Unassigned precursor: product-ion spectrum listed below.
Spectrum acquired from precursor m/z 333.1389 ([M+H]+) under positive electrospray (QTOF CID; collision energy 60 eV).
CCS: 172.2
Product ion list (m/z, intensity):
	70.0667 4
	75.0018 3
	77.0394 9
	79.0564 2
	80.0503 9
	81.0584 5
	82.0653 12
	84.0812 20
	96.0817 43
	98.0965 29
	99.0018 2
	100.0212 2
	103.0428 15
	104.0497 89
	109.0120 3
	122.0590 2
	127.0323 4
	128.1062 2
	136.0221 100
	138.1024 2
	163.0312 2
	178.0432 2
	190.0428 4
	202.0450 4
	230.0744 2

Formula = C16H20N4O2S
Smiles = COCC(=O)N1CCC(Nc2nc(-c3ccccc3)ns2)CC1
Name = 2-methoxy-1-{4-[(3-phenyl-1,2,4-thiadiazol-5-yl)amino]piperidin-1-yl}ethan-1-one
